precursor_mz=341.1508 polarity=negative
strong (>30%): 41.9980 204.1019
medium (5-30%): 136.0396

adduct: [M-H]-
candidate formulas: C19H22N2O4 (+0.3 ppm), C13H28Cl2N4O2 (-2.5 ppm), C14H22F4N2O3 (+4.2 ppm); 29 CHNOPSFCl formulas within 5 ppm
formula: C19H22N2O4
precursor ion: C19H21N2O4-
diagnostic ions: 41.9980 = cyanate
smiles: CC(O)(CCc1ccccc1)CNC(=O)Nc1ccc2c(c1)OCO2
instrument: Orbitrap ID-X
collision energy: NCE 20%
